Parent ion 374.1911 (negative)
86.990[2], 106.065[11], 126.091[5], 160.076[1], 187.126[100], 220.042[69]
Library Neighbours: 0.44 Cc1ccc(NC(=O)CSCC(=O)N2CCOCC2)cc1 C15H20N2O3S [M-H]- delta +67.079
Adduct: [M-H]-
Neutral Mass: 375.1980
Candidate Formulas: C15H32F2NO5P (-0.6 ppm), C20H29N3O2S (+0.9 ppm), C17H27F6NO (-3.5 ppm), C17H27F2N3O4 (+3.8 ppm); 34 CHNOPSFCl formulas within 5 ppm
Formula: C20H29N3O2S
Smiles: CCCCN=C1SC(CC(=O)Nc2cccc(C)c2)C(=O)N1CCCC
Instrument: Orbitrap ID-X
Collision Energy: NCE 15/20/60 merged
